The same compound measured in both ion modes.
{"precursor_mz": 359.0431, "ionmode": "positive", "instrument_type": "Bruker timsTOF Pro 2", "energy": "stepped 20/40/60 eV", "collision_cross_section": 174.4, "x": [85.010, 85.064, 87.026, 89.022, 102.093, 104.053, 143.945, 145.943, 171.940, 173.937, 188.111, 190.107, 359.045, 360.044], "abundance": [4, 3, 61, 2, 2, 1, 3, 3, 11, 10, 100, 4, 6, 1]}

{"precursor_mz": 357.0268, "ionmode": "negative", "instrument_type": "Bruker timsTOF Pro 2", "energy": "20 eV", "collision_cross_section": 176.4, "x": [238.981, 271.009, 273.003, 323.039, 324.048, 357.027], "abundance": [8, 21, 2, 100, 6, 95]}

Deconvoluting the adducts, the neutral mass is 358.0358 from 359.0431 as [M+H]+, 358.0341 from 357.0268 as [M-H]-.
1. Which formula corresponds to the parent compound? C14H19BrN2O2S
2. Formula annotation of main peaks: from the [M-H]- precursor, 324.048 C14H17BrN2O2-, 323.039 C14H16BrN2O2-, 271.009 C10H12BrN2O2-, 238.981 C9H8BrN2O-
3. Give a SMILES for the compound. O=C(c1cc(Br)c[nH]1)N(CC1CCCO1)C1CCSC1
